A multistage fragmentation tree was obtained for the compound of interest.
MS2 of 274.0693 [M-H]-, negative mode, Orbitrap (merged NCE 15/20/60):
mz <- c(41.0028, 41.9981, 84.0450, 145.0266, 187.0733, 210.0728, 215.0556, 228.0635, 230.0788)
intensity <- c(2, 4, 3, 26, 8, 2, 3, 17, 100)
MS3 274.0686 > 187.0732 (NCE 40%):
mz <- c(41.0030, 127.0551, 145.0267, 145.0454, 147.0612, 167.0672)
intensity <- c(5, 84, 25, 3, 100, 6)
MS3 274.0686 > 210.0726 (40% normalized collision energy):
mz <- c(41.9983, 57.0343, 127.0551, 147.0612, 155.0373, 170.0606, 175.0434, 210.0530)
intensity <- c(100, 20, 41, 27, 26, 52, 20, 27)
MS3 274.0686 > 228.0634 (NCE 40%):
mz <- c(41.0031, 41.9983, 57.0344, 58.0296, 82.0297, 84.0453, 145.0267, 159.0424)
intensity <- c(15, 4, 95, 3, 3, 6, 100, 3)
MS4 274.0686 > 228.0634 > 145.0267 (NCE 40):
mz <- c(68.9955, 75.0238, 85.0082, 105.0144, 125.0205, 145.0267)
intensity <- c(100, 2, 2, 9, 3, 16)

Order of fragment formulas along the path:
C12H11F3NO3- -(CHFO2)-> C11H10F2NO-
C12H11F3NO3- -(CH2O2)-> C11H9F3NO- -(C4H5NO)-> C7H4F3-
Formula	C12H12F3NO3
Name	2-acetamido-2-[3-(trifluoromethyl)phenyl]propanoic acid
Smiles	CC(=O)NC(C)(C(=O)O)c1cccc(C(F)(F)F)c1
